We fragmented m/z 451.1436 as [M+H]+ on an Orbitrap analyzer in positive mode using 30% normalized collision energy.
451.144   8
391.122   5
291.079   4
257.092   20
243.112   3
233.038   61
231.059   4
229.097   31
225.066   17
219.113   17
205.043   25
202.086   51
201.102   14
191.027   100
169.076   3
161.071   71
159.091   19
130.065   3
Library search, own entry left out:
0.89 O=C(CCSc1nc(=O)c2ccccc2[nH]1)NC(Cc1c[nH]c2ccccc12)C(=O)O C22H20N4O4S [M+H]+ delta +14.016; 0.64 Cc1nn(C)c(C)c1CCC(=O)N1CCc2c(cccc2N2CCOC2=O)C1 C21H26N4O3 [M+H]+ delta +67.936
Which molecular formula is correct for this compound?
C23H22N4O4S
Putative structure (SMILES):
COC(=O)C(Cc1c[nH]c2ccccc12)NC(=O)CSCc1nc(=O)c2ccccc2[nH]1
